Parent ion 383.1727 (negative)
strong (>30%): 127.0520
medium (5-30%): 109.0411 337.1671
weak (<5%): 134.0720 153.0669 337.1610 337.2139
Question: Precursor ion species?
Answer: [M+HCOO]-
Question: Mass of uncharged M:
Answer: 338.1743
Question: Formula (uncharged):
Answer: C19H22N4O2
Question: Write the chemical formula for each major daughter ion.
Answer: 337.1671 C19H21N4O2-, 127.0520 C5H7N2O2-, 109.0411 C5H5N2O-
Question: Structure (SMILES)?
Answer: O=C1CCC(C(=O)NC2CCCc3c2cnn3Cc2ccccc2)N1
Question: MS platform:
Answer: Bruker timsTOF Pro 2
Question: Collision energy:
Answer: 40 eV
Question: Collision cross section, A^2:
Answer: 194.2
